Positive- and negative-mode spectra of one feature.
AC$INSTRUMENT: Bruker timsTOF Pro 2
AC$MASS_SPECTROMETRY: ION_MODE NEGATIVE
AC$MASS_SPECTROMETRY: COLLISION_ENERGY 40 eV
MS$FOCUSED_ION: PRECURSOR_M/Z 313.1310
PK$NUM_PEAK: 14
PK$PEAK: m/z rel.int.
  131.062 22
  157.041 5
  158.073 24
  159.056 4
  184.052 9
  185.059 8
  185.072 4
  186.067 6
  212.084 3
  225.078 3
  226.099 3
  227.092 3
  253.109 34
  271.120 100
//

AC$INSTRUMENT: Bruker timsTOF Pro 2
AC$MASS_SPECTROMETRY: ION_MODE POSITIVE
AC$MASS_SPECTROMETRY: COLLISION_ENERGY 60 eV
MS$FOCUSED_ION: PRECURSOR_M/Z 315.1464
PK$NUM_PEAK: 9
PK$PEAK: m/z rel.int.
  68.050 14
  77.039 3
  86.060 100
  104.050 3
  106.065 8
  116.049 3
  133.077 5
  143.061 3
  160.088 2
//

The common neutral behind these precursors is 314.1383 from 313.1310 as [M-H]-; 314.1391 from 315.1464 as [M+H]+.
Formula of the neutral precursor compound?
C16H18N4O3
Interpreted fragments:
from the [M+H]+ precursor, 143.061 C9H7N2+; 86.060 C4H8NO+; 68.050 C4H6N+
Any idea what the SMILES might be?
CC(=O)N1CC(O)CC1C(=O)Nc1cnn(-c2ccccc2)c1
